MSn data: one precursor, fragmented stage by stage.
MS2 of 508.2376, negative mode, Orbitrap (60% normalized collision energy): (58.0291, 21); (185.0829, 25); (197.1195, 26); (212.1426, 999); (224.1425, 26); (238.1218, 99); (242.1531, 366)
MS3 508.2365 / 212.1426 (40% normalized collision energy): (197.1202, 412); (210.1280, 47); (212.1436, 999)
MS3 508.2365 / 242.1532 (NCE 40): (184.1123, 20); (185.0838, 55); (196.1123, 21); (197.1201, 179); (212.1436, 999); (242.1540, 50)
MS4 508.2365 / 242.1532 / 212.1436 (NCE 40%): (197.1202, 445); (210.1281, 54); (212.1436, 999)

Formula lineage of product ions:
C29H35ClN3O3-, minus C13H15ClN2O2 gives C16H20NO-, minus CH2O gives C15H18N-
1. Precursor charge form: [M+Cl]-
2. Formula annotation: C29H35N3O3
3. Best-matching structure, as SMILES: c12c([nH]c3c(CC)cccc13)C(CC)(CC(=O)NCC1CC(=O)N(Cc3ccccc3)C1)OCC2
